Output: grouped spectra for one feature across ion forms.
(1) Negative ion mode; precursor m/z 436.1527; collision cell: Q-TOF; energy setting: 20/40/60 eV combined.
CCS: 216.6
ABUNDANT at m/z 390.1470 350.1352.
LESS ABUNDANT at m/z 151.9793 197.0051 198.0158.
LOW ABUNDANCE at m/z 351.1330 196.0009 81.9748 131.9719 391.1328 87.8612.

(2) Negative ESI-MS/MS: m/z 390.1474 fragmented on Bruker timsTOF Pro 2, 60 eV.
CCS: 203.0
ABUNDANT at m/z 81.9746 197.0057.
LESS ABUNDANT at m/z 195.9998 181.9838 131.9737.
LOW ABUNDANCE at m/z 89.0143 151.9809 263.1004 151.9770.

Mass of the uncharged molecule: 391.1545 from 436.1527 as [M+HCOO]-; 391.1547 from 390.1474 as [M-H]-.
formula: C17H24F3N3O2S
fragments: from the [M-H]- precursor, 151.9770 C4HF3NS-; 81.9746 C3NS-
smiles: CN(Cc1nc(C(F)(F)F)cs1)C(=O)NC1CCOC2(CCCCC2)C1
